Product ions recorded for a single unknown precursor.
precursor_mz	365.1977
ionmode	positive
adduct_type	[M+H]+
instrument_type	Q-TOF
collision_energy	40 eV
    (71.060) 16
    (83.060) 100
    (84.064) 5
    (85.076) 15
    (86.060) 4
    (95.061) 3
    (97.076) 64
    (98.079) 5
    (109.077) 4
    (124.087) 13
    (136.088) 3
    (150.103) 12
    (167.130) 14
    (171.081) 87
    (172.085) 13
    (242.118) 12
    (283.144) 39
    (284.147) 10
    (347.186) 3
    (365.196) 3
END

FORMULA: C21H24N4O2
SMILES: c1cnc(C2CNCCN2C(=O)Cc2cccc3ccc(OC)cc23)n1C
